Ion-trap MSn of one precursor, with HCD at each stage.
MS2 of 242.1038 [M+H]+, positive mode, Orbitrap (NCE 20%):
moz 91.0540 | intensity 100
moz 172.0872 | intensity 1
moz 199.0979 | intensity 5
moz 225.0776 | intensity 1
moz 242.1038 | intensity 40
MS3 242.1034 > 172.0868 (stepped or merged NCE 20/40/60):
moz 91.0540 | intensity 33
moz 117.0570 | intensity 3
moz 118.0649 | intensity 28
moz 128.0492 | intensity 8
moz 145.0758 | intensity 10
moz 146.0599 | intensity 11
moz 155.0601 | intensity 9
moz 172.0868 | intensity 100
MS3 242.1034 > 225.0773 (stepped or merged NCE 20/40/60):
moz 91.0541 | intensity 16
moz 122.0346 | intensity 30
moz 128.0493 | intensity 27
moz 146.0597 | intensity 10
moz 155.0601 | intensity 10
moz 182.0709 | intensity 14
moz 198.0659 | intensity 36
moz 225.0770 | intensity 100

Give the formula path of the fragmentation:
C12H12N5O+ -(H3N)-> C12H9N4O+
FORMULA	C12H11N5O
CLASS	Purines and purine derivatives
NAME	o6-benzylguanine
SMILES	c1(COc2nc(N)nc3nc[nH]c23)ccccc1
